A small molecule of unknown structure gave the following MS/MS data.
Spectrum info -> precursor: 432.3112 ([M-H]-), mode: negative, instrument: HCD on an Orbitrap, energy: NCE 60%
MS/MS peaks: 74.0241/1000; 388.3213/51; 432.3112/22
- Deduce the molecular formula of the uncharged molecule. C26H43NO4
- Identify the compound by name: Glycolithocholic acid
- Inferred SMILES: CC(CCC(=O)NCC(=O)O)C1CCC2C3CCC4CC(O)CCC4(C)C3CCC12C
